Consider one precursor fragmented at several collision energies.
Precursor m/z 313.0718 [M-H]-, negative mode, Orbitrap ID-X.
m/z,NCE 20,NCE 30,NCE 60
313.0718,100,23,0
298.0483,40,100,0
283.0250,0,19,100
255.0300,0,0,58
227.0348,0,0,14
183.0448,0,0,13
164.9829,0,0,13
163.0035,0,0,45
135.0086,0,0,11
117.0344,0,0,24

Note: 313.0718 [C17H13O6-] is the top peak at low CE, replaced by 283.0250 [C15H7O6-] once the energy is high.
Question: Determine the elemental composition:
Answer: C17H14O6
Question: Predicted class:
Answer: Phenylpropanoids and polyketides > Flavonoids
Question: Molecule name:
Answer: Pectolinarigenin
Question: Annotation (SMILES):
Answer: COc1ccc(-c2cc(=O)c3c(O)c(OC)c(O)cc3o2)cc1
